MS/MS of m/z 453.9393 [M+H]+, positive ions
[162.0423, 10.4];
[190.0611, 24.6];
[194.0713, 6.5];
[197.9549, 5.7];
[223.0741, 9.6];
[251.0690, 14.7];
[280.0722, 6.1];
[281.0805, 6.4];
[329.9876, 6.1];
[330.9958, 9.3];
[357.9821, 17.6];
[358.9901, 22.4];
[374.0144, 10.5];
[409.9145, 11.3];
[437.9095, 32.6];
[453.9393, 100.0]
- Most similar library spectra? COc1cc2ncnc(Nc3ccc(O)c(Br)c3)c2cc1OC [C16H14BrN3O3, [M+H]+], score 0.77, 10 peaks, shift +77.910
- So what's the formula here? C16H13Br2N3O3
- Any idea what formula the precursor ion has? C16H14Br2N3O3+
- Which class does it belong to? Diazanaphthalenes / Benzodiazines
- Give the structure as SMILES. COc1cc2ncnc(Nc3cc(Br)c(O)c(Br)c3)c2cc1OC
- What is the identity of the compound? WHI-P97
- Instrument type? Orbitrap ID-X, MSn scans merged into one pseudo-MS2
- Collision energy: merged NCE 20/40/60
